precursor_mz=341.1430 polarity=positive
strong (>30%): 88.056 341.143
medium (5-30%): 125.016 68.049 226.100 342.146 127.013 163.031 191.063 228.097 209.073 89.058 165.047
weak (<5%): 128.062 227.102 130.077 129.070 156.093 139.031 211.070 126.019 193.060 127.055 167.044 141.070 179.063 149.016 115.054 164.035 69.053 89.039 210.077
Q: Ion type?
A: [M+H]+
Q: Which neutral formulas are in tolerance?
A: C17H22ClFN2O2 (+1.0 ppm), C14H23ClF2N2O3 (-2.4 ppm), C17H24O5S (+3.8 ppm), C18H17FN4O2 (+6.4 ppm), C13H26FN2O3PS (-8.4 ppm); 55 CHNOPSFCl formulas within 10 ppm
Q: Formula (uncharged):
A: C17H22ClFN2O2
Q: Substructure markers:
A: 125.016 = chlorobenzyl
Q: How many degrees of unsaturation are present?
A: 7
Q: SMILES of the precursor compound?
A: O=C(NCC1(c2ccccc2Cl)CCOCC1)C1CC(F)CN1
Q: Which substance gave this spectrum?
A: (2R,4S)-N-{[4-(2-chlorophenyl)oxan-4-yl]methyl}-4-fluoropyrrolidine-2-carboxamide
Q: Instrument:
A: Bruker timsTOF Pro 2
Q: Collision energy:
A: 20/40/60 eV combined
Q: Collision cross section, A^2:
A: 180.2
